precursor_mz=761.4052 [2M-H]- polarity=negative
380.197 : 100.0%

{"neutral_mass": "381.2052", "formula": "C22H27N3O3", "fragments": "380.197 C22H26N3O3-", "instrument": "Bruker timsTOF Pro 2", "collision_energy": "20 eV", "ccs": "270.6"}
